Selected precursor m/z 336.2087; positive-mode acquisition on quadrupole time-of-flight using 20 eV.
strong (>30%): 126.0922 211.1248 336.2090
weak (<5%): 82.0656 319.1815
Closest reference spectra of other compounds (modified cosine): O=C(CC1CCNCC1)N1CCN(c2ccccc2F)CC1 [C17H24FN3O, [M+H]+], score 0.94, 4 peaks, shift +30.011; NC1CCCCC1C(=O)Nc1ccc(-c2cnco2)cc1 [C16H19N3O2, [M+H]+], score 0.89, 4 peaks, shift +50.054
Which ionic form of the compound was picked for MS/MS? [M+H]+
Suggest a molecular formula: C18H26FN3O2
Assign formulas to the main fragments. 211.1248 C11H16FN2O+; 126.0922 C7H12NO+
Double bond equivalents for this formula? 7
2D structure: COc1cc(F)ccc1N1CCN(C(=O)CC2CCNCC2)CC1
